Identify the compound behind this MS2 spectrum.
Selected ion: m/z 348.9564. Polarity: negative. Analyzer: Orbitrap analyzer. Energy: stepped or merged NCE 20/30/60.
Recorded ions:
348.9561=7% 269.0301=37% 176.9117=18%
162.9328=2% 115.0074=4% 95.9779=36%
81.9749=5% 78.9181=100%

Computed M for [M-H]-: 348.9564 + 1.0073 = 349.9637
Allowing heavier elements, C10H9BrF2N4OS fits at -3.4 ppm (RDBE 7).
So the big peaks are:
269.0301 C10H7F2N4OS-, loss of hydrogen bromide (BrH)
176.9117 C3H2BrN2S-, loss of C7H6F2N2O
95.9779 C3N2S-, loss of C7H8BrF2N2O
81.9749 C3NS-, loss of C7H8BrF2N3O
78.9181 Br-, loss of C10H8F2N4OS; bromide
Each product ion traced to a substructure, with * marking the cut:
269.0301 *c1cnc(NC(=O)Cn2nc(C(F)F)cc2C)s1
176.9117 *Nc1ncc(Br)s1
95.9779 *Nc1ncc(*)s1
81.9749 *c1cnc(*)s1
Conclusion: N-(5-bromo-1,3-thiazol-2-yl)-2-[3-(difluoromethyl)-5-methyl-1H-pyrazol-1-yl]acetamide, C10H9BrF2N4OS, Cc1cc(C(F)F)nn1CC(=O)Nc1ncc(Br)s1.
